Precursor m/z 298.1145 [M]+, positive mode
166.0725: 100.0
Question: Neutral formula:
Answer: C11H16N5O5+
Question: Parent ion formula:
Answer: C11H16N5O5+
Question: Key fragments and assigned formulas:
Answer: 166.0725 C6H8N5O+
Question: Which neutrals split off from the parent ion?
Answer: C5H8O4 (an anhydropentose) to 166.0725
Question: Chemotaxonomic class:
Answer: Nucleosides, nucleotides, and analogues > Purine nucleosides
Question: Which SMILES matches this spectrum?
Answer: Cn1c[n+](C2OC(CO)C(O)C2O)c2[nH]c(N)nc(=O)c21
Question: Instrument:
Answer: Orbitrap ID-X
Question: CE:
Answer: NCE 20%
